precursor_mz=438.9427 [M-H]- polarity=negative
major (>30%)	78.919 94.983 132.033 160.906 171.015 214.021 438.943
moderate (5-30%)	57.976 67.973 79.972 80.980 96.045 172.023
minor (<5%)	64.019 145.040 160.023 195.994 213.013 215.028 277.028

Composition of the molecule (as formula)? C16H13BrN2O4S2. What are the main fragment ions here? 277.028 C12H9N2O4S-, 195.994 C7H4N2O3S-, 160.906 C4H2BrS-, 132.033 C7H4N2O-, 96.045 C5H6NO-, 80.980 C4HS-, 79.972 C4S-, 78.919 Br-. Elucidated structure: O=C(NCc1ccco1)c1ccccc1NS(=O)(=O)c1ccc(Br)s1. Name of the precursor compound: 2-[(5-bromo-2-thiophenyl)sulfonylamino]-N-(2-furanylmethyl)benzamide. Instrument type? Orbitrap ID-X, MSn scans merged into one pseudo-MS2. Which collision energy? stepped or merged NCE 20/40/60.
